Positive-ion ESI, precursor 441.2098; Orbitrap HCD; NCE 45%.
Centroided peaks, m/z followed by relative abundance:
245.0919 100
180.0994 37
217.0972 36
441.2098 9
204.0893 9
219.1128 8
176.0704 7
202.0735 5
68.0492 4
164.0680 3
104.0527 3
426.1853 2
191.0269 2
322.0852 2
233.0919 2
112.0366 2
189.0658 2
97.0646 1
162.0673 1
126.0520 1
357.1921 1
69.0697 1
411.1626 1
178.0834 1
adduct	[M+H]+
formula	C21H27F3N4O3
precursor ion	C21H28F3N4O3+
fragments	245.0919 C13H13N2O3+, 219.1128 C12H15N2O2+, 217.0972 C12H13N2O2+, 204.0893 C11H12N2O2+, 202.0735 C11H10N2O2+, 180.0994 C8H13F3N+, 164.0680 C7H9F3N+, 68.0492 C4H6N+
smiles	COc1ccc(OC)c(-c2cc(C(=O)NCC3CCN(CC(F)(F)F)CC3)n(C)n2)c1
